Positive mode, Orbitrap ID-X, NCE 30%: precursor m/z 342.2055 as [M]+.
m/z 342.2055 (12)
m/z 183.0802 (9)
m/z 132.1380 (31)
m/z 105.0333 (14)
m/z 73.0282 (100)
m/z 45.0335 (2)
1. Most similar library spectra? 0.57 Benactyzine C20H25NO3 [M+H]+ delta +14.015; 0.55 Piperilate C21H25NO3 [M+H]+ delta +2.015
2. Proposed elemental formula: C21H28NO3+
3. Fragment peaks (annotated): 183.0802 C13H11O+; 132.1380 C7H18NO+; 105.0333 C7H5O+; 73.0282 C3H5O2+
4. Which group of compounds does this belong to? Benzene and substituted derivatives / Diphenylmethanes
5. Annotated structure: CC[N+](C)(CC)CCOC(=O)C(O)(c1ccccc1)c1ccccc1
6. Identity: Methylbenactyzium
